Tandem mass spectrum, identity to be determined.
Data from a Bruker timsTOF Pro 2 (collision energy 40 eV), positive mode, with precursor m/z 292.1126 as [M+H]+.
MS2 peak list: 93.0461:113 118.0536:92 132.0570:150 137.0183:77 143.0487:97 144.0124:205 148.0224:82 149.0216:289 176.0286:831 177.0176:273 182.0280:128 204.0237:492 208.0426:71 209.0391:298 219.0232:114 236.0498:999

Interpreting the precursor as [M+H]+ gives M = 292.1126 - 1.0073, i.e. 291.1053 Da.
Candidates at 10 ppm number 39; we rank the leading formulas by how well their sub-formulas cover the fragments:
C14H17N3O2S +4.0 ppm, 94%
C11H15F2N3O4 +7.8 ppm, 78%
C12H19FNO4P +6.0 ppm, 72%
C12H11F2N7 +3.2 ppm, 71%
Fragments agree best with C14H17N3O2S, which has 8 rings plus double bonds and a +4.0 ppm error.
Fragment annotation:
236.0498 C10H10N3O2S+, loss of butene (C4H8)
219.0232 C10H7N2O2S+, loss of C4H11N
204.0237 C9H6N3OS+, loss of C5H12O
176.0286 C8H6N3S+, loss of C6H12O2
144.0124 C5H6NO2S+, loss of C9H12N2
93.0461 C5H5N2+, loss of C9H13NO2S
Substructures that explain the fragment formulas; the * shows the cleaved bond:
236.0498 *n1cc(C=Cc2ncc(C(=O)OC)s2)cn1
204.0237 *C(=O)c1cnc(C=Cc2cnn(*)c2)s1
176.0286 *c1cnc(C=Cc2cnn(*)c2)s1
144.0124 *c1ncc(C(=O)OC)s1
Answer: C14H17N3O2S, CC(C)(C)n1cc(C=Cc2ncc(C(=O)OC)s2)cn1
